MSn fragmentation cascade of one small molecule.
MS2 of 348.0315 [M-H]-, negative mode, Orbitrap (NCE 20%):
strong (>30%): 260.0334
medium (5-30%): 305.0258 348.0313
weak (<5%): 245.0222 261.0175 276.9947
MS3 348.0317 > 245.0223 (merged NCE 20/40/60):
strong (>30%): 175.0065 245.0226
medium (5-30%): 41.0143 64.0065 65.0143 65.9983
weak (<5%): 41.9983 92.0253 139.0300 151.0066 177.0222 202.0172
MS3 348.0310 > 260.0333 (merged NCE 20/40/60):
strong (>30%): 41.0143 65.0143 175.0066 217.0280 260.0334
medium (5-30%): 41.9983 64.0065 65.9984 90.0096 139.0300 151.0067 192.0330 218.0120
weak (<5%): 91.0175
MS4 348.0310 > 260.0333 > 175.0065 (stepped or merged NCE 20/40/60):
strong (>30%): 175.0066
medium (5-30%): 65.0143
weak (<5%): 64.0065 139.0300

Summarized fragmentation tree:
C14H11ClN5O2S- -(C3H5NOS)-> C11H6ClN4O-
{"formula": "C14H12ClN5O2S", "class": "Organoheterocyclic compounds > Azoles > Pyrazoles", "name": "HS38", "smiles": "CC(Sc1nc2c(cnn2-c2cccc(Cl)c2)c(=O)[nH]1)C(N)=O"}
